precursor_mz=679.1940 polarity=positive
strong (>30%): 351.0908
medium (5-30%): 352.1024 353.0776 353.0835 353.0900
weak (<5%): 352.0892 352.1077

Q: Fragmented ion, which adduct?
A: [2M+Na]+
Q: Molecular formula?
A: C15H21ClN2O2S
Q: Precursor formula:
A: C30H42Cl2N4NaO4S2+
Q: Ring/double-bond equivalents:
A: 6
Q: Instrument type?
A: Bruker timsTOF Pro 2
Q: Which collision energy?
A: stepped 20/40/60 eV
Q: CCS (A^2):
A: 231.3
